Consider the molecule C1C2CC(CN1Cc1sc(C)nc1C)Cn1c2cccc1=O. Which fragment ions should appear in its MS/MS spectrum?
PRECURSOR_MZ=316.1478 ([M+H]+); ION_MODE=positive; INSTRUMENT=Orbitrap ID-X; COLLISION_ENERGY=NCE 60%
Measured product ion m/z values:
>30% | 126.0368 [C6H8NS+]
5-30% | 191.1177 [C11H15N2O+]	148.0754 [C9H10NO+]	85.0102	44.0492 [C2H6N+]
<5% | 58.0648 [C3H8N+]	44.9791
